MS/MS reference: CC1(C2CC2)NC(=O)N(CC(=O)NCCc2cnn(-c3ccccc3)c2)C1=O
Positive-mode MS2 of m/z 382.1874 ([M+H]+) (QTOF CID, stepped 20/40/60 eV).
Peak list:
#Mass|relative abundance [%]
77.0386|7
96.0810|13
104.0495|7
110.0602|5
130.0655|4
139.0871|15
144.0806|6
156.0686|4
167.0823|7
171.0924|74
188.1189|15
382.1881|100
Ion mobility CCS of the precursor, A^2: 184.8
